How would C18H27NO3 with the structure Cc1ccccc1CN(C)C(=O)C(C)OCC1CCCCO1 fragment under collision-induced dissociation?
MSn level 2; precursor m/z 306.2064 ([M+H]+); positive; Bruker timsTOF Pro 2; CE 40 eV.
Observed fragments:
Peak m/z|Relative intensity %
119.086|4
105.070|100
103.054|4
81.070|4
79.054|7
77.039|6
Ion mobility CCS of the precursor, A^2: 174.9
